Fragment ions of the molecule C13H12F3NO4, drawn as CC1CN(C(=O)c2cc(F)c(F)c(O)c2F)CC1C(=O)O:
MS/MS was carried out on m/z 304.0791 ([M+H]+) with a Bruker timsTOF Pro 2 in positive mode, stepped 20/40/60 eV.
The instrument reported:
high [above 30% of base peak]	119.0105, 175.0010
mid [5-30%]	147.0059, 286.0686, 304.0792
low [below 5%]	68.9948, 112.0757, 258.0746
CCS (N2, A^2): 161.5
